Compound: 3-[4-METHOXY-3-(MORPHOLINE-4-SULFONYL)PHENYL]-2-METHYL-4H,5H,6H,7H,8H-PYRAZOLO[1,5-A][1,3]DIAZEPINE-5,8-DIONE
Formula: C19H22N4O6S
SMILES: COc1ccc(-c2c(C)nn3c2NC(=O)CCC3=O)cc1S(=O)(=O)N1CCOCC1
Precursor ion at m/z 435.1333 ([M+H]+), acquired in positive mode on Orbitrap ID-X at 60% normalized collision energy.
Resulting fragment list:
(86.060, 351) = C4H8NO+ | (200.082, 378) = C11H10N3O+ | (202.097, 999) = C11H12N3O+ | (210.102, 699) = C13H12N3+ | (221.095, 327) | (237.090, 369) | (238.097, 873) = C14H12N3O+ | (256.108, 646) = C14H14N3O2+.
